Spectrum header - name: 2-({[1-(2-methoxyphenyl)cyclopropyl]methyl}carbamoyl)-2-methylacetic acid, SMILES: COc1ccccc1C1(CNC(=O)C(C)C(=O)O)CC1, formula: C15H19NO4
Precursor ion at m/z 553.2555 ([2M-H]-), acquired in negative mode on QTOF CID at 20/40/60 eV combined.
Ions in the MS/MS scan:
strong (>30%): 144.082 [C10H10N-] 200.107 232.133 276.124
medium (5-30%): 162.095 [C10H12NO-]
weak (<5%): 145.090 [C10H11N-]
